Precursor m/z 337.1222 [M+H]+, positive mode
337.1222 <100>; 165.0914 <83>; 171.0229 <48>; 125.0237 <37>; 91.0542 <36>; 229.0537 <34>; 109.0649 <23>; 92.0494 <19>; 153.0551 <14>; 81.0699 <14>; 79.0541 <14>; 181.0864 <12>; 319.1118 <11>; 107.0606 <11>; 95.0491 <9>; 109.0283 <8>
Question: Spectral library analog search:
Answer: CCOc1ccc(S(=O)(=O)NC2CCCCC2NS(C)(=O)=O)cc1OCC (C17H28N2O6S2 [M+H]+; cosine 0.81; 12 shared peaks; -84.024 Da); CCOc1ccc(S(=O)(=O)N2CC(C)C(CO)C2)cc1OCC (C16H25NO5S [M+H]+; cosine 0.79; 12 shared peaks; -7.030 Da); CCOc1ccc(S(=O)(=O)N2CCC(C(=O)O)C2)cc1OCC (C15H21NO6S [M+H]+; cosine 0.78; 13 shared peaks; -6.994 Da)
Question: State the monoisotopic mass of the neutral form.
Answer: 336.1144
Question: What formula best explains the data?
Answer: C16H20N2O4S
Question: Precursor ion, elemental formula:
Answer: C16H21N2O4S+
Question: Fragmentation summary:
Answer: 319.1118 C16H19N2O3S+, 229.0537 C10H13O4S+, 165.0914 C10H13O2+, 109.0649 C7H9O+, 107.0606 C6H7N2+, 92.0494 C6H6N+, 91.0542 C7H7+
Question: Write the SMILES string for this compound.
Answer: c1c(S(=O)(=O)NCc2ccccn2)ccc(OCC)c1OCC
Question: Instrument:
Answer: Bruker timsTOF Pro 2
Question: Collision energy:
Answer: 20/40/60 eV combined
Question: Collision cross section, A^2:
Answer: 184.1
